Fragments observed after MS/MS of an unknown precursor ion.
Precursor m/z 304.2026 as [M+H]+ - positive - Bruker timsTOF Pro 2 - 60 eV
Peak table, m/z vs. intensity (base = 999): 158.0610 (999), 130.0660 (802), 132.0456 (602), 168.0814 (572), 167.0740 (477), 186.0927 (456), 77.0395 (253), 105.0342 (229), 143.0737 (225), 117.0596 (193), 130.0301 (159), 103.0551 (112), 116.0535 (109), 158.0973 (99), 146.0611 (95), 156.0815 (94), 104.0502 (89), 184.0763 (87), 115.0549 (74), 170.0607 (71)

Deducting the [M+H]+ adduct from the precursor gives 304.2026 - 1.0073 = 303.1953 Da.
A 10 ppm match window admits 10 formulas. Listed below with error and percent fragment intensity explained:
C17H25N3O2 +2.1 ppm, 74%
C12H26ClN7 +5.0 ppm, 47%
C10H22FN9O +7.2 ppm, 35%
C12H23F2N7 -9.8 ppm, 18%
The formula C17H25N3O2 best accounts for the observed fragments, at +2.1 ppm and RDBE 7.
Subformula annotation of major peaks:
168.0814 C12H10N+, loss of C5H16N2O2
167.0740 C12H9N+, loss of C5H17N2O2
158.0610 C10H8NO+, loss of C7H18N2O
132.0456 C8H6NO+, loss of C9H20N2O
130.0660 C9H8N+, loss of C8H18N2O2
The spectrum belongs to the C17H25N3O2 compound CC1(CNC2CCCN(c3ccccc3C(N)=O)C2)COC1.
